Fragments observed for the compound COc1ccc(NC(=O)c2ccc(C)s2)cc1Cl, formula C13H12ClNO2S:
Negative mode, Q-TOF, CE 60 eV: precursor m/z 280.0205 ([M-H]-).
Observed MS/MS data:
|Peak m/z|RelativeIntensity|annotation|
|-----|-----|-----|
|167.9854|100|C7H3ClNO2-|
|132.0092|41|C7H2NO2-|
|97.0122|21|C5H5S-|
|89.0035|10|C6HO-|
|74.0046|2||
CCS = 165.1
